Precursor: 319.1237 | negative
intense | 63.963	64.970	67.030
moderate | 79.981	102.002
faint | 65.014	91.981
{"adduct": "[M-H]-", "neutral_mass": "320.1307", "formula": "C15H20N4O2S", "fragments": "102.002 C3H4NOS-; 79.981 H2NO2S-; 67.030 C3H3N2-; 64.970 HO2S-; 63.963 O2S-", "smiles": "O=S(=O)(NCCCn1cccn1)N1CCc2ccccc2C1", "instrument": "Bruker timsTOF Pro 2", "collision_energy": "60 eV", "ccs": "176.3"}
